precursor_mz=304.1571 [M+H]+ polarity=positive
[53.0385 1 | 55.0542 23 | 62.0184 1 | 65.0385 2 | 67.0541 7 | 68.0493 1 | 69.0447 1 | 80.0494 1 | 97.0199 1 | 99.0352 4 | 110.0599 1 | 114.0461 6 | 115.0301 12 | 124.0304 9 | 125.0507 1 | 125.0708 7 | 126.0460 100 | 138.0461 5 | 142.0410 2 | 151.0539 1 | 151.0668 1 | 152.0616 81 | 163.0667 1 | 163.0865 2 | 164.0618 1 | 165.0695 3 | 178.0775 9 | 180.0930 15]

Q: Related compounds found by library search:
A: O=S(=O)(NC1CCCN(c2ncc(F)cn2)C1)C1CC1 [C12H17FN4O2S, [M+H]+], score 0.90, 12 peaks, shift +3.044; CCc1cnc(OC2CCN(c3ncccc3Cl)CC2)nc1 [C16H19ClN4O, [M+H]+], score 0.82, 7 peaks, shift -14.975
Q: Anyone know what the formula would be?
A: C15H18FN5O
Q: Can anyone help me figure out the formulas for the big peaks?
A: 180.0930 C9H11FN3+; 152.0616 C7H7FN3+; 126.0460 C5H5FN3+; 124.0304 C5H3FN3+; 55.0542 C4H7+
Q: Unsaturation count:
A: 9
Q: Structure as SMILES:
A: CCc1cnc(OC2CCN(c3ncc(F)cn3)CC2)nc1
Q: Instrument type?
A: Orbitrap ID-X
Q: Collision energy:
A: NCE 60
